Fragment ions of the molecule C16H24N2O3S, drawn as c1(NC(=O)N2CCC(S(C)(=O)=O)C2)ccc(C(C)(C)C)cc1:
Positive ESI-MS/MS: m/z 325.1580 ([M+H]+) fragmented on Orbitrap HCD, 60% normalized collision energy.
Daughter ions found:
LARGE: 70.0650	150.0583. MEDIUM: 71.0728	121.0317	148.1121	81.0004. SMALL: 69.0333	57.0698	96.0443	133.0318	41.0386	62.9898	68.0493	194.0485.
